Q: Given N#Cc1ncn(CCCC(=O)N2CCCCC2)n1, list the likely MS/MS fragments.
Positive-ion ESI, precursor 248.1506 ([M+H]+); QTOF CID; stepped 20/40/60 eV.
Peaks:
(69.0700, 7%),(86.0972, 3%),(112.0760, 13%),(135.0671, 5%),(154.1233, 100%),(163.0615, 4%)
